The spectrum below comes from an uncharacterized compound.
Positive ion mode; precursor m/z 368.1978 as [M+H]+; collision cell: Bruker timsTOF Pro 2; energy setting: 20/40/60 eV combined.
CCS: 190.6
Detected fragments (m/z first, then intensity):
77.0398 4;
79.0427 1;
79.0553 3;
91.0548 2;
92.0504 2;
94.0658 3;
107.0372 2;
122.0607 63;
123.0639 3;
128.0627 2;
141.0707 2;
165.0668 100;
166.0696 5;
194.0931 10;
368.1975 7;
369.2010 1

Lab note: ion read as [M+H]+, so M = 368.1978 - 1.0073 = 367.1905 Da.
We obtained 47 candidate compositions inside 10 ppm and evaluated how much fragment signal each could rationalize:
C14H25N9OS +0.7 ppm, 98%
C21H25N3O3 +2.5 ppm, 97%
C17H29F3NO2P +4.7 ppm, 98%
C18H29N3O3S -6.6 ppm, 99%
Parsimony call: C21H25N3O3 (+2.5 ppm, RDBE 11) beats C18H29N3O3S, which covers the fragments equally but needs more heteroatom kinds.
Observed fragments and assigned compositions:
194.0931 C9H12N3O2+, loss of C12H14O
165.0668 C8H9N2O2+, loss of C13H17NO
122.0607 C7H8NO+, loss of C14H18N2O2
79.0553 C6H7+, loss of C15H19N3O3
77.0398 C6H5+, loss of C15H21N3O3; phenyl
Structural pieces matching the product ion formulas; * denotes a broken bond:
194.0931 *CN(*)C(=O)NCc1cccc(OC)n1
165.0668 *C(=O)NCc1cccc(OC)n1
122.0607 *Cc1cccc(OC)n1
79.0553 *c1ccccc1
Our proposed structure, COc1cccc(CNC(=O)N2CC3(CCOCC3)C2c2ccccc2)n1, matches the formula C21H25N3O3.
